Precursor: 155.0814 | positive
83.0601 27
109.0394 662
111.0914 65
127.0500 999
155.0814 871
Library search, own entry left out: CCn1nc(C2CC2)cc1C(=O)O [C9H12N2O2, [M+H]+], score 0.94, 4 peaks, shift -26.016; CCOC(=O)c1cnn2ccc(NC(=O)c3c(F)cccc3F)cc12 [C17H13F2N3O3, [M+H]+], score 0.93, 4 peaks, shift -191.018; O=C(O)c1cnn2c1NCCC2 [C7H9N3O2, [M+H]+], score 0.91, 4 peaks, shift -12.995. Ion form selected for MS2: [M+H]+. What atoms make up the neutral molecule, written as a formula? C7H10N2O2. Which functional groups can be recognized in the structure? carboxylic acid, pyrazole. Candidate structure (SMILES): CCn1nc(C)cc1C(=O)O. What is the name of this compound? 1-Ethyl-3-methyl-1H-pyrazole-5-carboxylic acid. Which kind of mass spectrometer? Orbitrap ID-X. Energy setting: NCE 20%.
